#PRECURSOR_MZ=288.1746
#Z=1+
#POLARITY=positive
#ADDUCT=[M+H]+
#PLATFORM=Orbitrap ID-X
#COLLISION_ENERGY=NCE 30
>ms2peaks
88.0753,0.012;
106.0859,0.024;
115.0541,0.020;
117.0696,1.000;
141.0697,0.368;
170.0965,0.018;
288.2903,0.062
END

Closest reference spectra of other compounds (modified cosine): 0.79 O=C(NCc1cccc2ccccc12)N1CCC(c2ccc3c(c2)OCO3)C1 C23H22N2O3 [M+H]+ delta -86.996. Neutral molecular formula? C21H21N. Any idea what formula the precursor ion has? C21H22N+. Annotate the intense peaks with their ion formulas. 141.0697 C11H9+, 117.0696 C9H9+. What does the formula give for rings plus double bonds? 12. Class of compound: Benzenoids > Naphthalenes. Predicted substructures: tertiary amine, benzene ring. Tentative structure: CN(CC=Cc1ccccc1)Cc1cccc2ccccc12. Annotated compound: Naftifine.
